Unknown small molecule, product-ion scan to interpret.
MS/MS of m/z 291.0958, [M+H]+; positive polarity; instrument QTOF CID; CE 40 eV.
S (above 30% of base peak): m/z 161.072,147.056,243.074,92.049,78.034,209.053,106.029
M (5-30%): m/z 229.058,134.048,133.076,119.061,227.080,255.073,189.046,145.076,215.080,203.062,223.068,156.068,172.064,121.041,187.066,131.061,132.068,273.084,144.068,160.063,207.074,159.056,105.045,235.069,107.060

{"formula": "C12H13F3N2O3", "smiles": "O=C(O)c1cccnc1N1CCOC(CC(F)(F)F)C1"}
